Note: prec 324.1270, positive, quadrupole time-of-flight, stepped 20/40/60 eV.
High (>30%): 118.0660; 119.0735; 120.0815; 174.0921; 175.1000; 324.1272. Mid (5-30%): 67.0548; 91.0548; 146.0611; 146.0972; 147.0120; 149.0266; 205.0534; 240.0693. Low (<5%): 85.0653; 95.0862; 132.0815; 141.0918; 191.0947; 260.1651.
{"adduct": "[M+H]+", "diagnostic_ions": "91.0548 = benzyl/tropylium", "formula": "C16H21NO4S", "name": "1-(2,3-dihydro-1H-indol-1-yl)-2-[(oxolan-2-yl)methanesulfonyl]propan-1-one", "smiles": "CC(C(=O)N1CCc2ccccc21)S(=O)(=O)CC1CCCO1"}
